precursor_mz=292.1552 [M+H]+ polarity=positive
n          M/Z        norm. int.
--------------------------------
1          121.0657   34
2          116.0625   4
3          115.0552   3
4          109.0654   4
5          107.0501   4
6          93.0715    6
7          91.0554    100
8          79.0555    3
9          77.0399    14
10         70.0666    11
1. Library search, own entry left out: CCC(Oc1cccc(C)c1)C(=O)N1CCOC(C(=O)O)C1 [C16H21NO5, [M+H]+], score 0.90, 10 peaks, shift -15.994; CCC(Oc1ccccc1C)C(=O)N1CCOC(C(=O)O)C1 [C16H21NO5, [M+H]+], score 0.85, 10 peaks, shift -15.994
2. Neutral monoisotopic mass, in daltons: 291.1471
3. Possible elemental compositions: C9H18F5N5 (-1.1 ppm), C16H21NO4 (+3.0 ppm), C13H25NO4S (-8.6 ppm); 18 CHNOPSFCl formulas within 10 ppm
4. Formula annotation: C16H21NO4
5. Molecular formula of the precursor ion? C16H22NO4+
6. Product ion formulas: 121.0657 C8H9O+, 91.0554 C7H7+, 77.0399 C6H5+
7. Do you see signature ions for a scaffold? 77.0399 = phenyl, 70.0666 = pyrrolinium (proline/pyrrolidine immonium)
8. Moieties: carboxylic acid; amide; benzene ring; pyrrolidine
9. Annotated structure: CCC(Oc1cccc(C)c1)C(=O)N1CCCC1C(=O)O
10. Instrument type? Bruker timsTOF Pro 2
11. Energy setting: 60 eV
12. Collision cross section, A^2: 168.9
